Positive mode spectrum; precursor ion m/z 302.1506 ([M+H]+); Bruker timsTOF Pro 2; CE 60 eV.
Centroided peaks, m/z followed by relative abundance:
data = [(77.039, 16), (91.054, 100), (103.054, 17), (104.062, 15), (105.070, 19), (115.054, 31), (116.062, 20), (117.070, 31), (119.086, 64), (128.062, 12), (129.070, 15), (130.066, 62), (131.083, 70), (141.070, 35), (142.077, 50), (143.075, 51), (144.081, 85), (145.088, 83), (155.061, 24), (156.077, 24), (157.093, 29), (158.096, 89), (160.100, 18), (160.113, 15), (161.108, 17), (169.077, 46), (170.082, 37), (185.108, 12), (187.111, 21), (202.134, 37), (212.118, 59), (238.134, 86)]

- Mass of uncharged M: 301.1426
- Give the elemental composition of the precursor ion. C16H20N3O3+
- Annotated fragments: 238.134 C15H16N3+; 212.118 C13H14N3+; 202.134 C12H16N3+; 169.077 C11H9N2+; 156.077 C6H10N3O2+; 119.086 C9H11+; 117.070 C9H9+; 105.070 C8H9+
- Peak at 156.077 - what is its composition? C6H10N3O2+
- Identify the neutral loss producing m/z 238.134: CH4O3
- Informative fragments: 77.039 = phenyl
- Neutral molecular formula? C16H19N3O3
- IHD? 9
- functional_groups: carboxylic acid, amide, benzene ring, pyrazole
- Elucidated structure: c1(C)cc(C)c(C)cc1-c1cc(NC(=O)CCC(=O)O)[nH]n1
